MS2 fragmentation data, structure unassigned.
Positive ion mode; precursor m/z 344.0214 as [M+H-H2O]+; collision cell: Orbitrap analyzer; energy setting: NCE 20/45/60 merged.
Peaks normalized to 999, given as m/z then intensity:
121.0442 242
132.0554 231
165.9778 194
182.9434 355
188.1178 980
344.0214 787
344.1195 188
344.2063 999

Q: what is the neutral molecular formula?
C17H12FNO3S2
Can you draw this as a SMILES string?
c1ccc2sc(SCC(=O)OCC(=O)c3ccc(F)cc3)nc2c1
